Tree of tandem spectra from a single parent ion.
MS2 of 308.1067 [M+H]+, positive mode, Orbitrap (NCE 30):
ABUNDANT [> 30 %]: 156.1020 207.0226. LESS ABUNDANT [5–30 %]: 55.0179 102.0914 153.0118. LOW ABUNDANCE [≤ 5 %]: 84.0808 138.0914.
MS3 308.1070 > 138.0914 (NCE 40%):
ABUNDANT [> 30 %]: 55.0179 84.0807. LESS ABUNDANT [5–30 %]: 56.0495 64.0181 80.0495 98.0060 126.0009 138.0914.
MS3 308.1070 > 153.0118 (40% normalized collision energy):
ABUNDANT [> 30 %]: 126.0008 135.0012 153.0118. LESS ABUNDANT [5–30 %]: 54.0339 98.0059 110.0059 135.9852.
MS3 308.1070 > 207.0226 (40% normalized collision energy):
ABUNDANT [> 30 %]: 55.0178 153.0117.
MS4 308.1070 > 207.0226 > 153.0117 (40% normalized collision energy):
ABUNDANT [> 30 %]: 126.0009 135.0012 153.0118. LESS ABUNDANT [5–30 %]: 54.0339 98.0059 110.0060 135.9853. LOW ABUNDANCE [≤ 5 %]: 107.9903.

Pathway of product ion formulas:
C14H18N3O3S+ -(C6H6N2O2S)-> C8H12NO+
C14H18N3O3S+ -(C8H13NO2)-> C6H5N2OS+
C14H18N3O3S+ -(C5H11NO)-> C9H7N2O2S+ -(C3H2O)-> C6H5N2OS+
Molecular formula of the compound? C14H17N3O3S. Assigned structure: O=C(CCn1cnc2sccc2c1=O)N1CCC(CO)C1.
